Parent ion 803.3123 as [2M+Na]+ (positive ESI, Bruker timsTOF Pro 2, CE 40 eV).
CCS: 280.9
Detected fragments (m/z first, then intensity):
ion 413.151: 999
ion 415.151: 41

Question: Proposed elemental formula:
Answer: C20H26N2O4S
Question: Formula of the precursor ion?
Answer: C40H52N4NaO8S2+
